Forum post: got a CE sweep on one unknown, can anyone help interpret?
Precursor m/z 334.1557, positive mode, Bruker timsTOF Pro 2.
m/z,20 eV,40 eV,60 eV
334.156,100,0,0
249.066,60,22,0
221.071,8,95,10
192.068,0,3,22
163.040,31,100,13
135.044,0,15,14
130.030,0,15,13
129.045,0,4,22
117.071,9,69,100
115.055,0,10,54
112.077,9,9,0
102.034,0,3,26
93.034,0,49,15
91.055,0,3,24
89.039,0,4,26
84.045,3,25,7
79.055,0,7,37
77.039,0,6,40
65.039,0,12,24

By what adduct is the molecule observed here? [M+H]+
Which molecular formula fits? C20H19N3O2
Candidate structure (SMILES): CCN(C(=O)c1nn(-c2ccccc2)c(=O)c2ccccc12)C1CC1
So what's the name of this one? N-cyclopropyl-N-ethyl-4-oxo-3-phenyl-3,4-dihydrophthalazine-1-carboxamide
